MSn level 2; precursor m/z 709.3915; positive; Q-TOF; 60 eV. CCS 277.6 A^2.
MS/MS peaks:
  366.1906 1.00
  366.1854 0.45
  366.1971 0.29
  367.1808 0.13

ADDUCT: [2M+Na]+
FORMULA: C18H25N5O2
RDBE: 9
